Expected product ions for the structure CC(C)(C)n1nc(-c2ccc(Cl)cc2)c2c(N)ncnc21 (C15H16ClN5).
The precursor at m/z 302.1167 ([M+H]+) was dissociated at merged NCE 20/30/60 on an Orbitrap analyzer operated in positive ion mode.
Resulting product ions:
246.0545 (100) C11H9ClN5+ / 302.1177 (30) C15H17ClN5+ / 229.0278 (14) C11H6ClN4+ / 219.0435 (5) / 204.0325 (4) / 174.0107 (4) / 183.0793 (3) / 211.0617 (3) / 193.0511 (2) C11H5N4+
